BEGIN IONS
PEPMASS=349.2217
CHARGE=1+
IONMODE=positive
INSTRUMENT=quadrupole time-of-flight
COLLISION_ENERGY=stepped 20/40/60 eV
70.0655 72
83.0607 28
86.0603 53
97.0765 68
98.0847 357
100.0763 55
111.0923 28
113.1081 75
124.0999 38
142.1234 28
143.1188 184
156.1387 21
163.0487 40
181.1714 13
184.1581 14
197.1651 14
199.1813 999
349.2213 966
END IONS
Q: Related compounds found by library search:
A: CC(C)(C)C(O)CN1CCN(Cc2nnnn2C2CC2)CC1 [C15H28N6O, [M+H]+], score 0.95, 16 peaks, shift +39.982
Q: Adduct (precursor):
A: [M+H]+
Q: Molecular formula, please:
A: C16H27F3N4O
Q: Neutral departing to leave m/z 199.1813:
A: C5H5F3N2
Q: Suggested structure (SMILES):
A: CC(C)(C)C(O)CN1CCN(Cc2nccn2CC(F)(F)F)CC1
